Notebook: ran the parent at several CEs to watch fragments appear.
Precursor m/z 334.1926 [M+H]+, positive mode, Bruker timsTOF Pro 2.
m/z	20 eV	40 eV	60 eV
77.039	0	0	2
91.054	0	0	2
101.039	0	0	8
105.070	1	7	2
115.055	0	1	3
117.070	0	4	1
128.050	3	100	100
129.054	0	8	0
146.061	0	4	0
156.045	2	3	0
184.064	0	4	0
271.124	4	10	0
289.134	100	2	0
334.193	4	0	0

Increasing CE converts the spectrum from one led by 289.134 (C19H17N2O+) to one led by 128.050 (C9H6N+).
1. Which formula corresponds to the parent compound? C21H23N3O
2. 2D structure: Cc1ccc(C(CNC(=O)c2nccc3ccccc23)N(C)C)cc1
